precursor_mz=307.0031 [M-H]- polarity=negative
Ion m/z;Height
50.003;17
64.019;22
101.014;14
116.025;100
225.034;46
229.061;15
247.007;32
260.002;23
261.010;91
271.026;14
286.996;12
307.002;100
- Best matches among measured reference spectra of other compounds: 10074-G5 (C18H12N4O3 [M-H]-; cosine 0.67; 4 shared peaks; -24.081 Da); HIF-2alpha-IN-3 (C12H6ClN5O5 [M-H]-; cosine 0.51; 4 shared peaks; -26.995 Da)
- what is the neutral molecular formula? C12H6ClFN4O3
- Write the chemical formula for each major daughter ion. 261.010 C12H5ClFN3O-; 225.034 C12H4FN3O-; 116.025 C6H2N3-
- Present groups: aniline nitrogen, nitro, benzene ring, aryl fluoride, aryl chloride
- Which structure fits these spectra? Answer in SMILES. N(c1cc(F)cc(Cl)c1)c1ccc2nonc2c1[N+](=O)[O-]
- MS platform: Orbitrap ID-X, MSn scans merged into one pseudo-MS2
- Energy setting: merged NCE 20/30/40/60
